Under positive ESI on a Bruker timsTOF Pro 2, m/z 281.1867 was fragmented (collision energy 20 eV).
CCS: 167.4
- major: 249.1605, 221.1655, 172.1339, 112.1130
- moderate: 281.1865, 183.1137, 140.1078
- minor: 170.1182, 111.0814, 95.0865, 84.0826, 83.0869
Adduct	[M+H]+
Formula	C15H24N2O3
Groups	ester, methoxy, urea
Smiles	COC(=O)C1(CNC(=O)NC2CC=CC2)CCCCC1
